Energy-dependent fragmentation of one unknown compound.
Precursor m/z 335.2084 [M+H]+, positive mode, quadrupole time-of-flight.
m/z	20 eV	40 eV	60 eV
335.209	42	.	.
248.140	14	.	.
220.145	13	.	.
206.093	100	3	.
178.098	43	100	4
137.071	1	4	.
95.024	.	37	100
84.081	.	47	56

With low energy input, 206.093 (C10H12N3O2+) is the prominent product ion; with high energy input, 95.024 (C4H3N2O+) is.
{"fragments": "248.140 C13H18N3O2+; 220.145 C12H18N3O+; 206.093 C10H12N3O2+; 178.098 C9H12N3O+; 95.024 C4H3N2O+; 84.081 C5H10N+", "formula": "C17H26N4O3", "smiles": "CC(C)n1nccc1C(=O)N1CCCCC1C(=O)N1CCOCC1"}
